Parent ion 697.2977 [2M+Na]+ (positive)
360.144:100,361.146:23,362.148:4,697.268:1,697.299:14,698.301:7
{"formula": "C18H19N5O2", "fragments": "360.144 C18H19N5NaO2+", "instrument": "Bruker timsTOF Pro 2", "collision_energy": "20 eV", "ccs": "271.1"}
